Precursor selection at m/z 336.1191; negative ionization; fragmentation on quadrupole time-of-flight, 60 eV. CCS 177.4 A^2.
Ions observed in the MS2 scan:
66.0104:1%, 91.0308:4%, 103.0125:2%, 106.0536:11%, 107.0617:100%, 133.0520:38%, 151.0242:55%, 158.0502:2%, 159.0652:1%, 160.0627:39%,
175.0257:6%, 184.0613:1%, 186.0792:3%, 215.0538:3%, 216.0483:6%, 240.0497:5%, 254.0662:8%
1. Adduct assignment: [M-H]-
2. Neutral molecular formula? C14H14F3N7
3. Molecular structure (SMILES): C(F)(F)(F)c1nc2nc(C)cc(N3CCC(c4ncc[nH]4)C3)n2n1
